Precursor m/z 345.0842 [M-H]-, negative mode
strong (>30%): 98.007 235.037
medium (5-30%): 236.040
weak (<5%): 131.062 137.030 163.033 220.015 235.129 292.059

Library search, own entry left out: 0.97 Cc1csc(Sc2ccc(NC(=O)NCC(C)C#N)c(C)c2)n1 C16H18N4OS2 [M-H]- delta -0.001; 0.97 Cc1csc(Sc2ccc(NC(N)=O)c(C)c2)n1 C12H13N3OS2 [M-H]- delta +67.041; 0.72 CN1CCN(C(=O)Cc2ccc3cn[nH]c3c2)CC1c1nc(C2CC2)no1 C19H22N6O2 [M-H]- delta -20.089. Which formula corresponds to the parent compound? C16H18N4OS2. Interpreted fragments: 292.059 C13H14N3OS2-, 235.037 C11H11N2S2-, 98.007 C4H4NS-. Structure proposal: O=C(Nc1ccc(Sc2nc(C)cs2)cc1C)N(C)CCC#N. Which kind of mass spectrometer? Bruker timsTOF Pro 2. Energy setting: 20/40/60 eV combined. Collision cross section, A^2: 188.9.
